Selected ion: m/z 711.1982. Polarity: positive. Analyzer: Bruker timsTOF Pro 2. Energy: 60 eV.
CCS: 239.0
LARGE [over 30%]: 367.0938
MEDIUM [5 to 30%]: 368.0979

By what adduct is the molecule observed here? [2M+Na]+
Computed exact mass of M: 344.1042
Q: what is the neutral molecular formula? C14H20N2O6S
